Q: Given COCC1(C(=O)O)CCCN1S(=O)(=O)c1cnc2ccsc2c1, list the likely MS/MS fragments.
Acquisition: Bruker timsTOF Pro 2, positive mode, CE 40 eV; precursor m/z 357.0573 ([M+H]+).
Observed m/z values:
136.022 100 C7H6NS+
135.014 77 C7H5NS+
134.006 76 C7H4NS+
112.076 69 C6H10NO+
158.082 44 C7H12NO3+
152.017 32
197.968 25 C7H4NO2S2+
114.092 20 C6H12NO+
